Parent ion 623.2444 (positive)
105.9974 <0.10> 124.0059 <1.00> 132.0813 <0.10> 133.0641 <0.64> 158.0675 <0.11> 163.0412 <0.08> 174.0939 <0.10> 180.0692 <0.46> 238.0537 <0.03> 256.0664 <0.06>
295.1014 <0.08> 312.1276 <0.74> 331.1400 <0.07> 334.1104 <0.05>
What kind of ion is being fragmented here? [2M+H]+. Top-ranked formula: C15H21NO4S. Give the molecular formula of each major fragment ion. 312.1276 C15H22NO4S+, 295.1014 C15H19O4S+, 180.0692 C6H14NO3S+, 174.0939 C8H16NOS+, 133.0641 C9H9O+, 132.0813 C9H10N+, 124.0059 C2H6NO3S+, 105.9974 C2H4NO2S+. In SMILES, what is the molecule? CC(C)(C)S(=O)(=O)CC(=O)NC1c2ccccc2CC1O. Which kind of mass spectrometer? Bruker timsTOF Pro 2. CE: 40 eV. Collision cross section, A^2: 236.4.
